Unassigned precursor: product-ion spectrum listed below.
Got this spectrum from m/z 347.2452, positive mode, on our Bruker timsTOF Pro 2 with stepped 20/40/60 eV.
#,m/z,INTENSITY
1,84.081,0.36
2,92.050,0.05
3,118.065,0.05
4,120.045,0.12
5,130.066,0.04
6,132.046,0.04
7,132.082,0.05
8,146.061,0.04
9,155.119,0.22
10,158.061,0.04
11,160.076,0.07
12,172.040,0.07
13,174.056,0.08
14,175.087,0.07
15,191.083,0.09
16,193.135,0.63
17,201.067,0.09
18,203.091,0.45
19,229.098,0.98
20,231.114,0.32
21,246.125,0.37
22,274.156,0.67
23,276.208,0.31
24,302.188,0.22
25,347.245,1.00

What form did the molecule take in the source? [M+H]+
Write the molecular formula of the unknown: C19H30N4O2
Can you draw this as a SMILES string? N(c1cccc(C(=O)N(CC)CC)c1)C1CCN(C(=O)NCC)CC1
